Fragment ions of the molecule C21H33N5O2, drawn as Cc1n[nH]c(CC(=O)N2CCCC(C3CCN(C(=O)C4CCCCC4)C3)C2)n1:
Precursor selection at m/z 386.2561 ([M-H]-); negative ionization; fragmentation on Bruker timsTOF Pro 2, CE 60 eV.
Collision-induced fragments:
# above 30% of base peak
94.0413 / 122.0365
# 5-30%
96.0566
# below 5%
276.1835
Collision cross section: 195.1
